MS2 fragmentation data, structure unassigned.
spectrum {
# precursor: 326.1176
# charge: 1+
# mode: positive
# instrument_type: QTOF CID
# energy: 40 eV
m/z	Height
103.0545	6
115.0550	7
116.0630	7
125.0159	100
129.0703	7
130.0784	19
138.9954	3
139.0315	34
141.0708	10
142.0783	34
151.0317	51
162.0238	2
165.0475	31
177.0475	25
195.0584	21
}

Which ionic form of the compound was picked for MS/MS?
[M+H]+
Which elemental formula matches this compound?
C16H20ClNO4
What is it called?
3-{[4-(2-chlorophenyl)oxan-4-yl]formamido}-2-methylpropanoic acid
Give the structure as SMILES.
CC(CNC(=O)C1(c2ccccc2Cl)CCOCC1)C(=O)O
